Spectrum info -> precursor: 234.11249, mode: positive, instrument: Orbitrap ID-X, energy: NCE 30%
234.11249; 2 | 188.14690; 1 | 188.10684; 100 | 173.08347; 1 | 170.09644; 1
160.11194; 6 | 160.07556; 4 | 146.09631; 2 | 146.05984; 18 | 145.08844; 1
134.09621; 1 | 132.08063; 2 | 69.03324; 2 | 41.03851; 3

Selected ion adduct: [M+H]+. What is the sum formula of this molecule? C13H15NO3. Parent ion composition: C13H16NO3+. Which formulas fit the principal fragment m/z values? 188.10684 C12H14NO+; 160.11194 C11H14N+; 160.07556 C10H10NO+; 146.05984 C9H8NO+; 41.03851 C3H5+. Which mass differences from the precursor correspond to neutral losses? CH2O2 (formic acid (or H2O + CO)) to 188.10684. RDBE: 7. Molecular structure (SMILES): c1cc(N2CCC(C(=O)O)C2=O)cc(C)c1C. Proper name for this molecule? 1-(3,4-dimethylphenyl)-2-oxopyrrolidine-3-carboxylic acid.
